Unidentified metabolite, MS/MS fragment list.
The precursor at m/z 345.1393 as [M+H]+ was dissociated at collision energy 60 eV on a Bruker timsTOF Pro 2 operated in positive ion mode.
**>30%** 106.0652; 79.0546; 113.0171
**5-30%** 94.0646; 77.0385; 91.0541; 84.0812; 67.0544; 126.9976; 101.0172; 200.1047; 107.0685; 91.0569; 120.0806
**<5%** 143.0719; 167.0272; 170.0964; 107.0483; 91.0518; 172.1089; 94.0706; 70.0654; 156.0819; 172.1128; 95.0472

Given [M+H]+, one obtains M = 345.1393 - 1.0073 = 344.1320 Da.
We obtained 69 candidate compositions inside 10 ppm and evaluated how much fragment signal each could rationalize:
C14H21FN4O3S +0.5 ppm, 99%
C17H20N4O2S +3.9 ppm, 99%
C10H20F3N6O2P -5.0 ppm, 98%
Equal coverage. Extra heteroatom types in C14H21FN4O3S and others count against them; C17H20N4O2S stands (+3.9 ppm, RDBE 10).
Sub-formulas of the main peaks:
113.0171 C4H5N2S+, loss of C13H16N2O2
106.0652 C7H8N+, loss of C10H13N3O2S
94.0646 C6H8N+, loss of C11H13N3O2S
91.0541 C7H7+, loss of C10H14N4O2S; benzyl/tropylium
84.0812 C5H10N+, loss of C12H11N3O2S; tetrahydropyridinium (piperidine type)
79.0546 C6H7+, loss of C11H14N4O2S
77.0385 C6H5+, loss of C11H16N4O2S; phenyl
Likely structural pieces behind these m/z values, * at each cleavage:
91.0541 *C(*)c1ccccc1
84.0812 *C1CCCN(*)C1
79.0546 *c1ccccc1
77.0385 *c1ccccc1
The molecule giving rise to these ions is NC(=O)C(c1ccccc1)N1CCCC(C(=O)Nc2nccs2)C1 (C17H20N4O2S).
